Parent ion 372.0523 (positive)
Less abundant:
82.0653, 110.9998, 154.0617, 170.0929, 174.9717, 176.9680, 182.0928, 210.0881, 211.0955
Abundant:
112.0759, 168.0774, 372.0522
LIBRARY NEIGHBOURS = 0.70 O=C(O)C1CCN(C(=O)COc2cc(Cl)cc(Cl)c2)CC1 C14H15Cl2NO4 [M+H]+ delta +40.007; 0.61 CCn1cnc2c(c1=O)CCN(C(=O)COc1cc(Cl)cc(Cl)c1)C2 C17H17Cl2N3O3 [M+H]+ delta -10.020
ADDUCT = [M+H]+
NEUTRAL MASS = 371.0440
CANDIDATE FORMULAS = C15H15Cl2N3O4 (+2.9 ppm), C19H6F5N3 (-8.5 ppm), C7H14Cl2F3N7O3 (-10.0 ppm); 153 CHNOPSFCl formulas within 10 ppm
FORMULA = C15H15Cl2N3O4
FRAGMENTS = 182.0928 C8H12N3O2+, 174.9717 C7H5Cl2O+, 170.0929 C7H12N3O2+, 168.0774 C7H10N3O2+, 154.0617 C6H8N3O2+, 112.0759 C6H10NO+, 110.9998 C6H4Cl+, 82.0653 C5H8N+
SMILES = O=C(COc1ccc(Cl)cc1Cl)N1CCC(c2n[nH]c(=O)o2)CC1
INSTRUMENT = Bruker timsTOF Pro 2
COLLISION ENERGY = 20/40/60 eV combined
CCS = 187.6
